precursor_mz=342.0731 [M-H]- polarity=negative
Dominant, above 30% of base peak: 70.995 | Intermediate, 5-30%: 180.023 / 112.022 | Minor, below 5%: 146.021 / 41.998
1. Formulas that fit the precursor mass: C11H14ClN7O4 (+2.3 ppm), C17H11F6N (+2.4 ppm), C17H17N3OS2 (-2.7 ppm), C10H14N7O5P (+2.8 ppm), C10H22N3O4PS2 (+4.2 ppm); 47 CHNOPSFCl formulas within 5 ppm
2. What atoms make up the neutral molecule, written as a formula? C17H17N3OS2
3. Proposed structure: Cc1ccc(-c2nc(NC(=O)c3sc(C)nc3C)sc2C)cc1
4. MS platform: Orbitrap ID-X
5. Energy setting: NCE 60%
